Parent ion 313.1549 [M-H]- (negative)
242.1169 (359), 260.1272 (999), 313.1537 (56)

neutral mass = 314.1630
formula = C18H22N2O3
fragments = 260.1272 C15H18NO3-, 242.1169 C15H16NO2-
smiles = C1(C(=O)N(CCC#N)Cc2ccccc2)CCCCC1C(=O)O
name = 2-{[benzyl(2-cyanoethyl)amino]carbonyl}cyclohexanecarboxylic acid
instrument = Orbitrap ID-X
collision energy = NCE 15
